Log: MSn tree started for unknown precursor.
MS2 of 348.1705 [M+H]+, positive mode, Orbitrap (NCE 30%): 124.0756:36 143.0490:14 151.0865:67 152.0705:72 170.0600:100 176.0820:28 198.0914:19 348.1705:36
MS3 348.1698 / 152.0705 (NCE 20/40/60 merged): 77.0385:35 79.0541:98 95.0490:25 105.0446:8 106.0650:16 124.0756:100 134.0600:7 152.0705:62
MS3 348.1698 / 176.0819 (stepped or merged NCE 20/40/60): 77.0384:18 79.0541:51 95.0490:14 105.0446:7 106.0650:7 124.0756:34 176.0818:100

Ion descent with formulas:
C21H22N3O2+, minus C12H12O gives C9H10N3O+
FORMULA	C21H21N3O2
SMILES	CCOc1ccc2ccccc2c1C=NNC(=O)c1ccc(CC)cn1
